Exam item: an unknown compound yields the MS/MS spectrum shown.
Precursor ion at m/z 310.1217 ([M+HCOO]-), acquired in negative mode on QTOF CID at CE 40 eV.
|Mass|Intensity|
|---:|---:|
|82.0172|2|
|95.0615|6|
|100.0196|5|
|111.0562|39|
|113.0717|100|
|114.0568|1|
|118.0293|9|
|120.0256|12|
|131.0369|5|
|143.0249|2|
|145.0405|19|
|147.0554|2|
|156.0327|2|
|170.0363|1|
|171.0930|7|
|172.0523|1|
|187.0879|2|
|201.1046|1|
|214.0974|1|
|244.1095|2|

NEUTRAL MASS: 265.1227
PRECURSOR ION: C14H17FN3O4-
FRAGMENTS: 145.0405 C8H5N2O-; 113.0717 C5H9N2O-; 111.0562 C5H7N2O-
FORMULA: C13H16FN3O2
RDBE: 7
GROUPS: alcohol; nitrile; urea; benzene ring; aryl fluoride
SMILES: CCC(CO)NC(=O)NCc1cc(C#N)ccc1F
NAME: 1-[(5-cyano-2-fluorophenyl)methyl]-3-(1-hydroxybutan-2-yl)urea
